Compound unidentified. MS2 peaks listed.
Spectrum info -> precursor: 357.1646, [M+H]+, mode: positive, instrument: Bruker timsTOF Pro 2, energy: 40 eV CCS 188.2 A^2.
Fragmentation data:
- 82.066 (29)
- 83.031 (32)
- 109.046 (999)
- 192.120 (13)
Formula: C17H25FN2O3S
Smiles: O=S(=O)(CC1CCCO1)NC1CCN(Cc2ccc(F)cc2)CC1
Name: N-{1-[(4-fluorophenyl)methyl]piperidin-4-yl}-1-(oxolan-2-yl)methanesulfonamide
